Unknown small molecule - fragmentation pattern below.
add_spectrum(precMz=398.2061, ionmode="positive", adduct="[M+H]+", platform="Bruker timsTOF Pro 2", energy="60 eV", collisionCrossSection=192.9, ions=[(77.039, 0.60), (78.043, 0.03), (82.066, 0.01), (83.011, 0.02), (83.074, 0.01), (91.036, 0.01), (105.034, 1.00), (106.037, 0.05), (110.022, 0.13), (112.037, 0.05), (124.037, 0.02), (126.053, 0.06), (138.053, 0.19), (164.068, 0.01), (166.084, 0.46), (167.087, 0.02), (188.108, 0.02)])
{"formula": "C20H26F3N3O2", "smiles": "O=C(NC1CCN(C(=O)c2ccccc2)CC1)C1CCCN(CC(F)(F)F)C1"}
